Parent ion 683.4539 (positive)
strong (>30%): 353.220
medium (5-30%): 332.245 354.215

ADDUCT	[2M+Na]+
NEUTRAL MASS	330.2307
FORMULA	C20H30N2O2
FRAGMENTS	353.220 C20H30N2NaO2+
INSTRUMENT	Bruker timsTOF Pro 2
COLLISION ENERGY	60 eV
CCS	281.9
